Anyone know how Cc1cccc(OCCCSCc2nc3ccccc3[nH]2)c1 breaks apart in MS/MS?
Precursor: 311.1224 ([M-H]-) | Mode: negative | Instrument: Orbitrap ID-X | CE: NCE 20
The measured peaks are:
Intense (over 30%): 107.049 [C7H7O-] | Moderate (5 to 30%): 131.061 [C8H7N2-], 163.032 [C8H7N2S-], 203.064 [C11H11N2S-], 311.121 [C18H19N2OS-] | Faint (up to 5%): 169.076
